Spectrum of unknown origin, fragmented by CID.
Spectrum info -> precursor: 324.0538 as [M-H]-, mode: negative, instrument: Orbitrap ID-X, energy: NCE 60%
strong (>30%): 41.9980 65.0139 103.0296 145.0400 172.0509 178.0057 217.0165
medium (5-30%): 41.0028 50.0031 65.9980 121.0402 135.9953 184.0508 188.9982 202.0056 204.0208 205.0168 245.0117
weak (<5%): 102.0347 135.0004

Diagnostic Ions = 41.9980 = cyanate
Formula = C17H12ClN3O2
Rdbe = 13
Groups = amide; benzene ring; pyridine; furan; aryl chloride
Smiles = O=C(NN=Cc1ccc(-c2ccc(Cl)cc2)o1)c1cccnc1
